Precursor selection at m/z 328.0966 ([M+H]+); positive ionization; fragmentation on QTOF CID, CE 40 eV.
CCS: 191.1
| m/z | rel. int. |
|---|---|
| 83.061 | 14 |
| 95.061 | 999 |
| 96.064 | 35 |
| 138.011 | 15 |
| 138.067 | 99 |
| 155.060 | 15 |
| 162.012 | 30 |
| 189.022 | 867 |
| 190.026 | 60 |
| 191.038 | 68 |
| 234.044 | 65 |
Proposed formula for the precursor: C16H15ClN5O+. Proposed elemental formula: C16H14ClN5O. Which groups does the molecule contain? amide, benzene ring, pyrazole, pyrimidine, aryl chloride. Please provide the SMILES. Cc1n[nH]cc1CNC(=O)c1ccnc(-c2ccc(Cl)cc2)n1. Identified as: 2-(4-chlorophenyl)-N-[(3-methyl-1H-pyrazol-4-yl)methyl]pyrimidine-4-carboxamide.
